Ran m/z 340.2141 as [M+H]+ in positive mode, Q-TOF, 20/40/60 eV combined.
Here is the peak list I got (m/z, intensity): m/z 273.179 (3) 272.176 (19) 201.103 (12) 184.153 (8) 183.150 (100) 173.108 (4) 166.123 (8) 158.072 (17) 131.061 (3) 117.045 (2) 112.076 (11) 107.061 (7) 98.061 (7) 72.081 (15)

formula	C19H25N5O
smiles	O=C(C1CCC(NC(c2cccnc2)c2ncc[nH]2)C1)N1CCCC1
name	(1S,3R)-N-[(1H-imidazol-2-yl)(pyridin-3-yl)methyl]-3-(pyrrolidine-1-carbonyl)cyclopentan-1-amine
